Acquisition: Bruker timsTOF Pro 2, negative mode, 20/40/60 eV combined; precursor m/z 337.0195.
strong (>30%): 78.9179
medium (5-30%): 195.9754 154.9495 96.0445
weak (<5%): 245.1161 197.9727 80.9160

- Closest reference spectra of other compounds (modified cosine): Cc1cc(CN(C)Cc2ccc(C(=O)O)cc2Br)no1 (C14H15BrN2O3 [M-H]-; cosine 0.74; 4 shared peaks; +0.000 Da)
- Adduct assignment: [M-H]-
- Which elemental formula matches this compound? C14H15BrN2O3
- Formula, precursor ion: C14H14BrN2O3-
- Fragmentation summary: 154.9495 C6H4Br-, 96.0445 C5H6NO-, 78.9179 Br-
- Which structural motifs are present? carboxylic acid; secondary amine; benzene ring; aryl bromide
- Top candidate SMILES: Cc1nocc1CNC(C)(C(=O)O)c1cccc(Br)c1
